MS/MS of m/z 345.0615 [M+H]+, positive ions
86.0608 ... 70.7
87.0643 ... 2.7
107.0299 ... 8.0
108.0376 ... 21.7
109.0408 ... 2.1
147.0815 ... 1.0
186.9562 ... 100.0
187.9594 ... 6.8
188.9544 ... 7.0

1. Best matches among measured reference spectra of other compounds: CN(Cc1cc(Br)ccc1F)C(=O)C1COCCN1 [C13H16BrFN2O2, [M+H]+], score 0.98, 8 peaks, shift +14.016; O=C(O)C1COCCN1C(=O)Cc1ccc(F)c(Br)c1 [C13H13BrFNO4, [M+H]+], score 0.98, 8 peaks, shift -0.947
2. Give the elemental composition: C14H18BrFN2O2
3. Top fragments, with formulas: 186.9562 C7H5BrF+; 108.0376 C7H5F+; 107.0299 C7H4F+; 86.0608 C4H8NO+
4. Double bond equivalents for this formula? 6
5. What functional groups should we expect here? amide, secondary amine, benzene ring, morpholine, aryl fluoride, aryl bromide
6. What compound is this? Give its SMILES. CCN(Cc1cc(Br)ccc1F)C(=O)C1COCCN1
7. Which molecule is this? N-[(5-bromo-2-fluorophenyl)methyl]-N-ethylmorpholine-3-carboxamide
8. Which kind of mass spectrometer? Bruker timsTOF Pro 2
9. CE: 60 eV
10. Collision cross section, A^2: 172.1
